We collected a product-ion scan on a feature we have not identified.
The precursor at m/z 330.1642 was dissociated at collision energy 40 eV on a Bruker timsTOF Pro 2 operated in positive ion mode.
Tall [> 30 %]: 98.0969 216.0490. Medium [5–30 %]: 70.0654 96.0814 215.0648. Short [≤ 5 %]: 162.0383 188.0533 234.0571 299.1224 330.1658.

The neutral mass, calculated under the [M+H]+ assumption, is 330.1642 - 1.0073 = 329.1569 Da.
Of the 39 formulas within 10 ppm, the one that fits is C18H23N3OS (+2.2 ppm, RDBE 9).
Product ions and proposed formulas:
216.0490 C12H10NOS+, loss of C6H14N2
215.0648 C12H11N2S+, loss of C6H13NO
98.0969 C6H12N+, loss of C12H12N2OS
96.0814 C6H10N+, loss of C12H14N2OS
70.0654 C4H8N+, loss of C14H16N2OS
Rough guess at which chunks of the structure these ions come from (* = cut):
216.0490 *C(=O)c1csc(CCc2ccccc2)n1
98.0969 *C1CCN(C)CC1
96.0814 *C1CCN(C)CC1
Answer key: N-(1-methylpiperidin-4-yl)-2-(2-phenylethyl)-1,3-thiazole-4-carboxamide (C18H23N3OS); SMILES CN1CCC(NC(=O)c2csc(CCc3ccccc3)n2)CC1
